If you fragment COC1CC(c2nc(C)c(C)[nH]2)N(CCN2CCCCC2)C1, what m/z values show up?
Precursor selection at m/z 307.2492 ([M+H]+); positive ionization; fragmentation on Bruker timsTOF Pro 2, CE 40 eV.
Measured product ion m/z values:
1) 112.112 ... 100.0
2) 128.107 ... 41.6
3) 97.077 ... 8.5
4) 147.092 ... 6.8
5) 211.181 ... 4.7
6) 96.081 ... 3.8
7) 98.097 ... 3.4
8) 126.092 ... 2.6
9) 110.097 ... 2.4
10) 179.155 ... 2.1
